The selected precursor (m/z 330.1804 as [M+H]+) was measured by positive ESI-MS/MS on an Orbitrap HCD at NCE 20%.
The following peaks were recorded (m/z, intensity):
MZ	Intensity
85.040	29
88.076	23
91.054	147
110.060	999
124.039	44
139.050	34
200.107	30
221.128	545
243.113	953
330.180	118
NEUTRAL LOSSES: C4H9NO (morpholine) to 243.113
FORMULA: C18H23N3O3
SMILES: c1cccc(CNC(=O)NCC(c2ccco2)N2CCOCC2)c1
